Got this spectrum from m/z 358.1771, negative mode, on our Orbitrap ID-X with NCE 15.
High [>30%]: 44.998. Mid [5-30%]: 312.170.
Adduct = [M+HCOO]-
Candidate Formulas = C18H23N3O2 (-0.4 ppm), C10H25ClFN7O (-1.3 ppm), C11H20FN9O (+4.5 ppm); 13 CHNOPSFCl formulas within 5 ppm
Formula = C18H23N3O2
Fragments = 312.170 C18H22N3O2-
Smiles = COc1cccc(CC(=O)Nc2cnn(C3CCCC3)c2C)c1
